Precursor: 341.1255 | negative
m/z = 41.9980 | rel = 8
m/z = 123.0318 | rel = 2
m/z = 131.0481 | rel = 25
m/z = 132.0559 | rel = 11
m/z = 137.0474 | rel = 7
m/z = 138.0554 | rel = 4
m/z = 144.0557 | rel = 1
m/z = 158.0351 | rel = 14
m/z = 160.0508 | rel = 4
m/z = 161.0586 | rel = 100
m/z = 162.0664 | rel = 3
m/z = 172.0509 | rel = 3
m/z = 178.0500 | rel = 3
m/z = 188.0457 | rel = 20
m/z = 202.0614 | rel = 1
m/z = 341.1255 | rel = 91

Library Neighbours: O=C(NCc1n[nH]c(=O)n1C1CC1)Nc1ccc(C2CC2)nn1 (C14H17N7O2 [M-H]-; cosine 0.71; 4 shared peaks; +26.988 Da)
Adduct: [M-H]-
Formula: C17H18N4O4
Precursor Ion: C17H17N4O4-
Fragments: 188.0457 C9H6N3O2-, 161.0586 C8H7N3O-, 158.0351 C8H4N3O-, 132.0559 C7H6N3-, 131.0481 C7H5N3-
Diagnostic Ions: 41.9980 = cyanate
Smiles: Cc1cc(=O)c(OCC(=O)Nc2ccc3nc(CO)[nH]c3c2)cn1C
Instrument: Orbitrap ID-X
Collision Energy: NCE 20/45/60 merged
